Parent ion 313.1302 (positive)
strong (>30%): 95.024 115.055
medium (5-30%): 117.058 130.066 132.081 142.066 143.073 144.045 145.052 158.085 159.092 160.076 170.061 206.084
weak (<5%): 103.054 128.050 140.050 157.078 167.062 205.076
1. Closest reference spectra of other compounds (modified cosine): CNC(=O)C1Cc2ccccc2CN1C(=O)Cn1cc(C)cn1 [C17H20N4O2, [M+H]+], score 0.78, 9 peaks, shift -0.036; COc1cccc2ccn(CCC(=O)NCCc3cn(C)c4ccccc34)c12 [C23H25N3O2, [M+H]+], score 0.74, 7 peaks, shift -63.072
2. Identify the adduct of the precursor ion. [M+H]+
3. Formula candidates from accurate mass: C13H25FO3S2 (0.0 ppm), C13H17FN4O4 (-1.5 ppm), C16H16N4O3 (+2.2 ppm); 41 CHNOPSFCl formulas within 10 ppm
4. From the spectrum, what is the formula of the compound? C16H16N4O3
5. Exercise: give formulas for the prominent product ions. 160.076 C10H10NO+; 143.073 C10H9N+; 142.066 C10H8N+; 132.081 C9H10N+; 130.066 C9H8N+; 117.058 C8H7N+; 115.055 C9H7+; 95.024 C4H3N2O+
6. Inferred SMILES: COC(=O)C(Cc1c[nH]c2ccccc12)NC(=O)c1cc[nH]n1
7. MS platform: Bruker timsTOF Pro 2
8. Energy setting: 60 eV
9. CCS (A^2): 167.0
